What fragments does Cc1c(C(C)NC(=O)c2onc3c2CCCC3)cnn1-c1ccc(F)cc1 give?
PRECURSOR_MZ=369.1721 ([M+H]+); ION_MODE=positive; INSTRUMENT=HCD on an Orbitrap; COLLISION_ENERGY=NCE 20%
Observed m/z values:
s (above 30% of base peak) | 203.0978, 369.1716
m (5-30%) | 109.0447, 177.0822
w (below 5%) | 135.0603, 193.0970, 236.0832, 297.0808
